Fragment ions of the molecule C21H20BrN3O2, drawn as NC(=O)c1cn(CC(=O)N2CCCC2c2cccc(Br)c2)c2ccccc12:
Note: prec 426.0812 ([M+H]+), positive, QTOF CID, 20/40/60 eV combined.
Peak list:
130.0669 100
383.0764 52
426.0819 35
409.0552 14
129.0708 7
132.0813 4
173.0717 3
103.0548 3
144.0453 3
CCS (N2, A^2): 189.8
